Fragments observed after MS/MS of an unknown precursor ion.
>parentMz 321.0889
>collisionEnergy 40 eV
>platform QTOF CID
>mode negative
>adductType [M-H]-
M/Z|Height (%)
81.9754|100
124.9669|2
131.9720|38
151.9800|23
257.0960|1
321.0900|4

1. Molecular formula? C13H17F3N2O2S
2. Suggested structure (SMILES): CC(C(=O)NCc1nc(C(F)(F)F)cs1)C1CCOCC1
3. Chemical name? 2-(oxan-4-yl)-N-{[4-(trifluoromethyl)-1,3-thiazol-2-yl]methyl}propanamide
